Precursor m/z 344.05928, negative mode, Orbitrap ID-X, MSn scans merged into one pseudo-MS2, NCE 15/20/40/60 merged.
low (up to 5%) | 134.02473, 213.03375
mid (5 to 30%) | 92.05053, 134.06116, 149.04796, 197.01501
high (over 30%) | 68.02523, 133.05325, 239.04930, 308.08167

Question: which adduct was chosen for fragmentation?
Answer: [M+Cl]-
Question: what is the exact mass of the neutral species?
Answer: 309.0896
Question: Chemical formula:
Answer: C12H15N5O3S
Question: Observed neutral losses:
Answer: ClH (hydrogen chloride) to 308.08167
Question: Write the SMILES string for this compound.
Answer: CC(=O)Nc1ccc(S(=O)(=O)NCCn2cncn2)cc1
